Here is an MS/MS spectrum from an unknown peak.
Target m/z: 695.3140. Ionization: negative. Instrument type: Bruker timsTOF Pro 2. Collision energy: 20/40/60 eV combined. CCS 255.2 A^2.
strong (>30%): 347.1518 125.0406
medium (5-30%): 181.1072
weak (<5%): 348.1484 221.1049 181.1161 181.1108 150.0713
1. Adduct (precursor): [2M-H]-
2. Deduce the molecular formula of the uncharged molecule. C17H21FN4O3
3. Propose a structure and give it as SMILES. C(Oc1cc(C)ccc1F)C(=O)N(C)CC1OCCC1c1ncn[nH]1
